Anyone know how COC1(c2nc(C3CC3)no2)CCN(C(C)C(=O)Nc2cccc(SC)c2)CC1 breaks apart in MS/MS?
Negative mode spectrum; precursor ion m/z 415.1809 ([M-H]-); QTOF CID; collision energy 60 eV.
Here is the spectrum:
96.0050:3 123.0142:100 125.0362:9[C5H5N2O2-] 135.0568:12[C7H7N2O-] 138.0380:57[C7H8NS-] 150.0010:24[C7H4NOS-] 166.0647:5 176.0152:8
